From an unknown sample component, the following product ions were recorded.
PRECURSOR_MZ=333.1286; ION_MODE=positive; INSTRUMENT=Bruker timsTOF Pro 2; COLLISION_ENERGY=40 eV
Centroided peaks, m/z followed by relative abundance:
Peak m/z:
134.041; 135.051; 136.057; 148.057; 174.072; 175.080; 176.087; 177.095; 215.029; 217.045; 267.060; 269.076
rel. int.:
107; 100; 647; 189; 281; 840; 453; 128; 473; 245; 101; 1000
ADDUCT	[M+H]+
FORMULA	C14H21FN2O4S
RDBE	5
SMILES	CNS(=O)(=O)c1ccc(N2CC(OC)CC2COC)c(F)c1
NAME	3-fluoro-4-[(2S,4R)-4-methoxy-2-(methoxymethyl)pyrrolidin-1-yl]-N-methylbenzene-1-sulfonamide
